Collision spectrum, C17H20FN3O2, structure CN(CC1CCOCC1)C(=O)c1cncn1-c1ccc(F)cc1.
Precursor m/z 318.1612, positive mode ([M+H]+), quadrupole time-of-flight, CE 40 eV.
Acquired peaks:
(134.040 10)|(161.052 5)|(163.067 5)|(189.047 100)|(220.089 3)|(318.162 4)
CCS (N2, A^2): 176.1
